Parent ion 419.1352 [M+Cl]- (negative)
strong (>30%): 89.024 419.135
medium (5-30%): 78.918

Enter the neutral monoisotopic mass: 384.1661. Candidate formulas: C19H23F3N2O3 (-0.7 ppm), C15H29ClN2O7 (-1.4 ppm), C14H26F6N2OS (-3.1 ppm), C19H26ClF5 (+3.9 ppm); 47 CHNOPSFCl formulas within 5 ppm. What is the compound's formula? C19H23F3N2O3. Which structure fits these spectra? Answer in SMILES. O=C(NC1CCN(C(=O)c2ccccc2C(F)(F)F)CC1)C1CCOCC1. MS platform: Orbitrap ID-X. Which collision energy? NCE 15.
